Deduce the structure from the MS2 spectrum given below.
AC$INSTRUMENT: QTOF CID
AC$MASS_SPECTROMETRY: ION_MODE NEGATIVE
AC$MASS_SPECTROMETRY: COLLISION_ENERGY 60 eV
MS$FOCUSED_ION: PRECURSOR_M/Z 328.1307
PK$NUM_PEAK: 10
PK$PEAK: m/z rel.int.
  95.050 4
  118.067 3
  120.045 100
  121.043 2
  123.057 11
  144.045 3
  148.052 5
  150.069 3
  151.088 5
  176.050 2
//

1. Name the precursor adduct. [M-H]-
2. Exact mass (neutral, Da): 329.1376
3. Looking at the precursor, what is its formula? C17H18N3O4-
4. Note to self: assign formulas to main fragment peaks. 151.088 C8H11N2O-, 123.057 C6H7N2O-, 120.045 C7H6NO-
5. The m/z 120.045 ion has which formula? C7H6NO-
6. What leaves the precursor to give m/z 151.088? C9H7NO3
7. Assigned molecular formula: C17H19N3O4
8. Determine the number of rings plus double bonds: 10
9. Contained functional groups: carboxylic acid; amide; benzene ring
10. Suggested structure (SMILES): O=C(NCc1c(CC)c(CC)n[nH]c1=O)c1cccc(C(=O)O)c1
